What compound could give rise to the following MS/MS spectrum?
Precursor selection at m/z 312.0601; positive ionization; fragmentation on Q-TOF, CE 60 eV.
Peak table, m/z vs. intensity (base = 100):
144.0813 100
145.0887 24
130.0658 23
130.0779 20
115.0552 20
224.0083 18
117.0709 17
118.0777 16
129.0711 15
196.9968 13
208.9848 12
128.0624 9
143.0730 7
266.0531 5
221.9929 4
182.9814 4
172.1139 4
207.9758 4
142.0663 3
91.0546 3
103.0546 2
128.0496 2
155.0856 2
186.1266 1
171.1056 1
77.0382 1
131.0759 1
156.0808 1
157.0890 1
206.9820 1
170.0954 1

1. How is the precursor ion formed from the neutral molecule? [M+H]+
2. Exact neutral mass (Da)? 311.0521
3. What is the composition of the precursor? C14H19BrNO2+
4. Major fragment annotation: 145.0887 C10H11N+; 144.0813 C10H10N+; 130.0779 C10H10+
5. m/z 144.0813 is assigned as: C10H10N+
6. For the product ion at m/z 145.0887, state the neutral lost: C4H8BrO2
7. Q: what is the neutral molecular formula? C14H18BrNO2
8. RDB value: 6
9. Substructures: amide; alcohol; benzene ring; aryl bromide
10. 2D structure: Cc1cc(Br)c2c(c1)CN(C(=O)C(C)(C)O)CC2
